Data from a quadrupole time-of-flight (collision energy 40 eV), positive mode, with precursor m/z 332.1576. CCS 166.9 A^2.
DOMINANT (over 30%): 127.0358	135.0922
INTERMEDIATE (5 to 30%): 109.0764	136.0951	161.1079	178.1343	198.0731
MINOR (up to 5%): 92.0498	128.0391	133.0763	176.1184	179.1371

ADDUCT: [M+H]+
FORMULA: C18H19F2N3O
SMILES: Cc1ccnc(N2CCN(C(=O)Cc3ccc(F)c(F)c3)CC2)c1
